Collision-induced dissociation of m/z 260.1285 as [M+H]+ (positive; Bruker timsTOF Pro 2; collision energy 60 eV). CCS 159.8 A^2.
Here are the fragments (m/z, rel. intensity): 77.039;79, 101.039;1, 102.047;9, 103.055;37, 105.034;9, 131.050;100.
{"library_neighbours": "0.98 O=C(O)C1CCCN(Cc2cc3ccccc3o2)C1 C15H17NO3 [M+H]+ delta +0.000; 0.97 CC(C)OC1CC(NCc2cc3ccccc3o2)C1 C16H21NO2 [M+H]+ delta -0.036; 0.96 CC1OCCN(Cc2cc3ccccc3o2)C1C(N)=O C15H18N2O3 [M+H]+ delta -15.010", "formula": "C15H17NO3", "precursor_ion": "C15H18NO3+", "fragments": "131.050 C9H7O+, 103.055 C8H7+, 102.047 C8H6+, 77.039 C6H5+", "groups": "lactone; tertiary amine; benzene ring; furan", "smiles": "O1CCC(CN(C)Cc2cc3ccccc3o2)C1=O", "name": "3-({[(1-benzofuran-2-yl)methyl](methyl)amino}methyl)oxolan-2-one"}
